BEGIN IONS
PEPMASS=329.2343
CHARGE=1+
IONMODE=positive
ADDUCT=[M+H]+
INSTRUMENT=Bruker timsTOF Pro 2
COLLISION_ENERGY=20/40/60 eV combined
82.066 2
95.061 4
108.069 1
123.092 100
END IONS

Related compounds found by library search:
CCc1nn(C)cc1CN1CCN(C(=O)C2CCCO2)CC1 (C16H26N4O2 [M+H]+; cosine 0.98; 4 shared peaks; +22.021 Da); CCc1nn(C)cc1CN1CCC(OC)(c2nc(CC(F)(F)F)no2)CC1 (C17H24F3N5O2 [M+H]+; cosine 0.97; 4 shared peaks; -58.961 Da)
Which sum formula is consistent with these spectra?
C19H28N4O
Fragment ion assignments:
123.092 C7H11N2+; 95.061 C5H7N2+
Predicted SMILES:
CCc1nn(C)cc1CNCC1OCCN(C)C1c1ccccc1
